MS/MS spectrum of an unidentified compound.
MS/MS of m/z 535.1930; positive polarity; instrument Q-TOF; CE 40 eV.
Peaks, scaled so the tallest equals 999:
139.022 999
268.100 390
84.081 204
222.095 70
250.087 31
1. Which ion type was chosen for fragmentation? [2M+H]+
2. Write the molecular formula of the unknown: C13H17NO3S
3. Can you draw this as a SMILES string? Cc1cc(C(=O)N2CCCCC2C(=O)O)sc1C
